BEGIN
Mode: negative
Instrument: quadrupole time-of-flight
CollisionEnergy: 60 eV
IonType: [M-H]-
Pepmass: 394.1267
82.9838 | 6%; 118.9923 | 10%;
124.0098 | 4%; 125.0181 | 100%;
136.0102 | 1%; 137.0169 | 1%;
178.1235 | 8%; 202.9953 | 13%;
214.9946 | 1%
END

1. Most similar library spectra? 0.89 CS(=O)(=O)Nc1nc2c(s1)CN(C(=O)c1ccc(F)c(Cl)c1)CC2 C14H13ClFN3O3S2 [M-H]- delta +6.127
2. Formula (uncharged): C18H25N3O3S2
3. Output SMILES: CS(=O)(=O)Nc1nc2c(s1)CN(C(=O)C13CC4CC(CC(C4)C1)C3)CC2
